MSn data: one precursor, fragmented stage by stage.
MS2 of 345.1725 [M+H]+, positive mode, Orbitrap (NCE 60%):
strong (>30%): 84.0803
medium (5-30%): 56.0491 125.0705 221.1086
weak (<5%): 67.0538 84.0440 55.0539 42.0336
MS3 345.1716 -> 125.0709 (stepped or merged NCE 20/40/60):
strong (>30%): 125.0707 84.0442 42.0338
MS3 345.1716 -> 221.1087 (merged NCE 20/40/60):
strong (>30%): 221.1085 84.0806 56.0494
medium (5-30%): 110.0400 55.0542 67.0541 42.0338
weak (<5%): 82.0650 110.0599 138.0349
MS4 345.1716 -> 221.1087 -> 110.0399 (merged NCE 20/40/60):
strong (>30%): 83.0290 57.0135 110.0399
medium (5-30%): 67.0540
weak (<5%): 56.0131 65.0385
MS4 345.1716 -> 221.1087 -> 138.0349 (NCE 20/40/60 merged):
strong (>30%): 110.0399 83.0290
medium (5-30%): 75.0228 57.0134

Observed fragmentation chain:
C18H22FN4O2+ -(C12H13FN2O)-> C6H9N2O+
C18H22FN4O2+ -(C6H8N2O)-> C12H14FN2O+ -(C6H9NO)-> C6H5FN+
C18H22FN4O2+ -(C6H8N2O)-> C12H14FN2O+ -(C5H9N)-> C7H5FNO+
Give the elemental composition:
C18H21FN4O2
Putative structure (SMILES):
Cc1cc(OC2CCCN(C(=O)Nc3ccc(F)cc3)C2)nc(C)n1
